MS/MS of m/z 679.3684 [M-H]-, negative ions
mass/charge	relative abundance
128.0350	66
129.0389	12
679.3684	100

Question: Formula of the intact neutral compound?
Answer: C36H56O12
Question: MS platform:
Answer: Orbitrap ID-X
Question: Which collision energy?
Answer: NCE 20
